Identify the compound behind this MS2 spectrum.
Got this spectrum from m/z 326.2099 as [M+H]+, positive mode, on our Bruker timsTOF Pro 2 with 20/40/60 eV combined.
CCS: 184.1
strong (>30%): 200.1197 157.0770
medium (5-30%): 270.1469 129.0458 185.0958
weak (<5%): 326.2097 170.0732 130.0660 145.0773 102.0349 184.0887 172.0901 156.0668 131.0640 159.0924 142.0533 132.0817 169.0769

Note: [M+H]+ assumed; M = 326.2099 - 1.0073 = 325.2026 Da.
Against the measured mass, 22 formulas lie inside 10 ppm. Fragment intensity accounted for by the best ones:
C16H27F4NO -0.8 ppm, 55%
C17H23N7 +3.5 ppm, 98%
C21H27NO2 -4.8 ppm, 52%
C9H27N9O2S +5.5 ppm, 86%
Peak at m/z 159.0924: consistent with C10H11N2+ from C17H23N7, impossible for C9H27N9O2S.
Consensus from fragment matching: C17H23N7 (+3.5 ppm error, RDBE 10).
Reading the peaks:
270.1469 C13H16N7+, loss of butene (C4H8)
200.1197 C12H14N3+, loss of C5H10N4
185.0958 C11H11N3+, loss of C6H13N4
157.0770 C10H9N2+, loss of C7H15N5
129.0458 C8H5N2+, loss of C9H19N5
Fragment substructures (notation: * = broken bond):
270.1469 *n1nnnc1CN1CCN(c2ccccc2C#N)CC1
200.1197 *CN1CCN(c2ccccc2C#N)CC1
185.0958 *N1CCN(c2ccccc2C#N)CC1
Structure: CC(C)(C)n1nnnc1CN1CCN(c2ccccc2C#N)CC1 (C17H23N7).
